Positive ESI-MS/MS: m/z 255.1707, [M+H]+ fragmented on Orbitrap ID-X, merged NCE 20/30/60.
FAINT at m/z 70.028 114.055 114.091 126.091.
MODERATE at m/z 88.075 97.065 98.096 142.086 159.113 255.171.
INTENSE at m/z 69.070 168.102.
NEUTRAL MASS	254.1630
PRECURSOR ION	C13H23N2O3+
FRAGMENTS	168.102 C9H14NO2+, 142.086 C7H12NO2+, 69.070 C5H9+
NEUTRAL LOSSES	C4H9NO (morpholine) to 168.102
FORMULA	C13H22N2O3
RDBE	4
GROUPS	amide, morpholine
SMILES	O=C(NCCC(=O)N1CCOCC1)C1CCCC1
